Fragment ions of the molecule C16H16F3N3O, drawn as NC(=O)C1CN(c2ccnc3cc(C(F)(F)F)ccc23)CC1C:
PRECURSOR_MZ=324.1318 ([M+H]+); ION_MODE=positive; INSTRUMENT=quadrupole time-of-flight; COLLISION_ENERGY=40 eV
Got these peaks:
# below 5%
295.106 [C15H14F3N2O+]
# 5-30%
198.053 [C10H7F3N+] 213.064 [C10H8F3N2+] 253.096 [C13H12F3N2+] 265.096 [C14H12F3N2+] 279.111 [C15H14F3N2+]
# above 30% of base peak
225.064 [C11H8F3N2+] 324.132 [C16H17F3N3O+]
